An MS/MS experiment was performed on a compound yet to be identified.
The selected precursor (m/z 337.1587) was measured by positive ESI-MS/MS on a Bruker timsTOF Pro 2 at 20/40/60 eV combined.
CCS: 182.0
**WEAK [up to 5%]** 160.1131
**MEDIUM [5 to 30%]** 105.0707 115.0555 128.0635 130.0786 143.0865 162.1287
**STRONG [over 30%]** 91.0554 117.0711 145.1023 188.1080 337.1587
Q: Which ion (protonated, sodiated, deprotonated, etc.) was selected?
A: [M+H]+
Q: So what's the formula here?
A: C17H24N2O3S
Q: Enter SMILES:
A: O=C(NCC1CCS(=O)(=O)C1)N1CCC(Cc2ccccc2)C1
